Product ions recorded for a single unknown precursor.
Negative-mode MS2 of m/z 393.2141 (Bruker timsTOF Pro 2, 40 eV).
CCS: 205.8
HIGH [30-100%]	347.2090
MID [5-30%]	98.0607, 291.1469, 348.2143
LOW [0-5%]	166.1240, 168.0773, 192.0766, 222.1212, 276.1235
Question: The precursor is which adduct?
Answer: [M+HCOO]-
Question: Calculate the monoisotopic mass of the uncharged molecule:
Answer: 348.2161
Question: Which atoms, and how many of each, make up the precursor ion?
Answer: C19H29N4O5-
Question: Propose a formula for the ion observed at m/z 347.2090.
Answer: C18H27N4O3-
Question: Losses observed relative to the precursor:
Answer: CH2O2 (formic acid from the adduct) to 347.2090
Question: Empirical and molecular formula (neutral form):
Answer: C18H28N4O3
Question: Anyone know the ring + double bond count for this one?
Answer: 7
Question: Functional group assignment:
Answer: amide, methoxy, aniline nitrogen, pyrrolidine, pyrimidine
Question: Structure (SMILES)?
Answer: COCc1nc(OC)cc(N2CC(NC(=O)C3CC3C)C(C)(C)C2)n1
